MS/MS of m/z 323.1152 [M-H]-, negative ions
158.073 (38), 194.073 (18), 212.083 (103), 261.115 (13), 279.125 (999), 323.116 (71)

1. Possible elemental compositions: C17H16N4O3 (+0.7 ppm), C9H21ClN8OS (-7.0 ppm), C11H21ClN4O5 (+7.5 ppm), C17H21FO3S (+9.0 ppm), C14H20N4O3S (-9.7 ppm); 51 CHNOPSFCl formulas within 10 ppm
2. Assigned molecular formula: C17H16N4O3
3. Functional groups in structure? carboxylic acid, amide, benzene ring, pyrazole
4. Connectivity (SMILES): OC(=O)c1ccn(-c2cccc(NC(=O)CCn3cccc3)c2)n1
5. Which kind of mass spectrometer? Bruker timsTOF Pro 2
6. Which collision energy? 20 eV
7. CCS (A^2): 183.1
